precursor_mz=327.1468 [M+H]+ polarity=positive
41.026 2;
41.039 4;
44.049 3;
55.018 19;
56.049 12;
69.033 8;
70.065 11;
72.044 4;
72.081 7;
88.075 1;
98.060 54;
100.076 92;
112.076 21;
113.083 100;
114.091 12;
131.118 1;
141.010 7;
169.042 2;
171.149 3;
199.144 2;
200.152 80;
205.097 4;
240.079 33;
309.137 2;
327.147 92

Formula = C16H23ClN2O3
Diagnostic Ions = 100.076 = methylene-morpholinium
Rdbe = 6
Smiles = CC(C)(Oc1ccc(Cl)cc1)C(=O)NCCN1CCOCC1
Instrument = Orbitrap ID-X, MSn scans merged into one pseudo-MS2
Collision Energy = NCE 20/30/40/60 merged
